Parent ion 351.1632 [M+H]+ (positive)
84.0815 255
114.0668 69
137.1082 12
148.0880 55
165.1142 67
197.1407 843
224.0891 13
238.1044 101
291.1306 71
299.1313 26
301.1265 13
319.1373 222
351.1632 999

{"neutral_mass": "350.1554", "formula": "C17H20F2N4O2", "fragments": "319.1373 C16H17F2N4O+; 238.1044 C13H14F2NO+; 84.0815 C5H10N+", "smiles": "COCc1n[nH]c(C2CCCCN2C(=O)Cc2c(F)cccc2F)n1", "name": "2-(2,6-difluorophenyl)-1-{2-[3-(methoxymethyl)-1H-1,2,4-triazol-5-yl]piperidin-1-yl}ethan-1-one", "instrument": "Bruker timsTOF Pro 2", "collision_energy": "20 eV", "ccs": "178.3"}
